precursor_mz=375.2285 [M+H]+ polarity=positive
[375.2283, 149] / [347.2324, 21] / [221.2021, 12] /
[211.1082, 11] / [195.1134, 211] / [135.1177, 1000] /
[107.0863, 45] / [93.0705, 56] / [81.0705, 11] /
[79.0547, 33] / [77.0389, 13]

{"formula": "C21H30N2O4", "smiles": "O=C(N1CCN(C(=O)C2(C(=O)O)CCC2)CC1)C12CC3CC(CC(C3)C1)C2", "instrument": "Bruker timsTOF Pro 2", "collision_energy": "stepped 20/40/60 eV", "ccs": "190.9"}
